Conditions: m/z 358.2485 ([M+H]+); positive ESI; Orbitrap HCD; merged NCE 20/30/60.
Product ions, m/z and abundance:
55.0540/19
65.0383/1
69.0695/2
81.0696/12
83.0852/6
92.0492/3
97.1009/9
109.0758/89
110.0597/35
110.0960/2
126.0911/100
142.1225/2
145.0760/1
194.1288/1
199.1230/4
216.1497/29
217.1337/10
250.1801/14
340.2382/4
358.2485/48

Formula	C21H31N3O2
Smiles	O=C(CC1CCCCC1)NC1CCC(C(=O)NCc2ccccn2)CC1
Name	4-(2-cyclohexylacetamido)-N-[(pyridin-2-yl)methyl]cyclohexane-1-carboxamide
